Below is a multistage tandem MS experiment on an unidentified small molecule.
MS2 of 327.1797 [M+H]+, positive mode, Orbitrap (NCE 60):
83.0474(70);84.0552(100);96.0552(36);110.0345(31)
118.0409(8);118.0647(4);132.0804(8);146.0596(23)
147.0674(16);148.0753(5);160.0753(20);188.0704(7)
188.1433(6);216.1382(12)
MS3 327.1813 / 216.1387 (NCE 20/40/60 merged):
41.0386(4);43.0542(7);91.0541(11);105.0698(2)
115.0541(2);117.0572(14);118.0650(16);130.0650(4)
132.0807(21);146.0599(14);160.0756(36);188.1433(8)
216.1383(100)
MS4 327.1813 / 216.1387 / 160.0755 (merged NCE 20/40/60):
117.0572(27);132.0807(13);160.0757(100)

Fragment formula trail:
C18H23N4O2+, minus C4H5N3O gives C14H18NO+, minus C4H8 gives C10H10NO+
Question: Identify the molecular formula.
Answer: C18H22N4O2
Question: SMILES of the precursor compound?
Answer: n1cc[nH]c1NC(=O)COc1cccc2c1ccn2CCC(C)C
Question: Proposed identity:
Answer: N-(1H-imidazol-2-yl)-2-{[1-(3-methylbutyl)-1H-indol-4-yl]oxy}acetamide
